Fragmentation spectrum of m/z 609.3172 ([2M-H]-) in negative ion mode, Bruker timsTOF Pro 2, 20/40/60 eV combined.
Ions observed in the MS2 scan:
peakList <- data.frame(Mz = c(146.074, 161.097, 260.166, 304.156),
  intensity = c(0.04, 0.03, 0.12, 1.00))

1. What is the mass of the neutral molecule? 305.1627
2. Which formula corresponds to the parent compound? C17H23NO4
3. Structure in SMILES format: C(=O)(O)C1CCC(=O)N(CCCC)C1c1ccc(OC)cc1
